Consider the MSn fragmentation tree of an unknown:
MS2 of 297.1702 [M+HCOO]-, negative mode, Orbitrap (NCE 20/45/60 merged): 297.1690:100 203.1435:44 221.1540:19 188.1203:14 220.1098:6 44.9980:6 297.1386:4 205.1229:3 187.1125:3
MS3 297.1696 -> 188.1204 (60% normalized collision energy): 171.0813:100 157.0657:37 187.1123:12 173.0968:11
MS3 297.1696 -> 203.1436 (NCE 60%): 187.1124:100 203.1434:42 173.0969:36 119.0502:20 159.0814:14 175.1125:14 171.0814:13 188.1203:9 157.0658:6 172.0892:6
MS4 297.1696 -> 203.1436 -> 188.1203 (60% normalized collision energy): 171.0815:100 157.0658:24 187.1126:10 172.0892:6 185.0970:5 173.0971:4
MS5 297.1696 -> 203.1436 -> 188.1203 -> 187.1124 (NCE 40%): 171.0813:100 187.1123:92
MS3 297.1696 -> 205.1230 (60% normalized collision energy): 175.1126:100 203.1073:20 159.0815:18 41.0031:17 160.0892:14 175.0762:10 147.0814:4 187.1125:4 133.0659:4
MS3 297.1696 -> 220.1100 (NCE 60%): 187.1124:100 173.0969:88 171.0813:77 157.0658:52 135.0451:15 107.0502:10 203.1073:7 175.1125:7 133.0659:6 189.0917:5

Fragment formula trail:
C16H25O5- -(C3H9O4)-> C13H16O-
C16H25O5- -(C2H6O4)-> C14H19O- -(CH3)-> C13H16O- -(H)-> C13H15O-
C16H25O5- -(C3H8O3)-> C13H17O2-
C16H25O5- -(C3H9O2)-> C13H16O3-
Write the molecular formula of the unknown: C15H24O3. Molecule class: Carbonyl compounds. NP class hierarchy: Terpenoids > Sesquiterpenoids. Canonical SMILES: CC1=CC(=O)C2C(C)(C)CC(O)CC2(C)C1CO. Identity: 2alpha,11-dihydroxy-6-oxodrim-7-ene.
